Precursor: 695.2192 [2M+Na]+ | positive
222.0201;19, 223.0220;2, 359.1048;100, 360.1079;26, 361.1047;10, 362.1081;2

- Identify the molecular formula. C16H20N2O4S
- Which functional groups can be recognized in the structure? carboxylic acid, amide, pyrrolidine, thiazole
- Give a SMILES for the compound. O=C(O)C1C2CCCC2CN1C(=O)c1csc(C2CCCO2)n1
- Instrument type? Bruker timsTOF Pro 2
- Which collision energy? 20/40/60 eV combined
- Collision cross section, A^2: 254.1
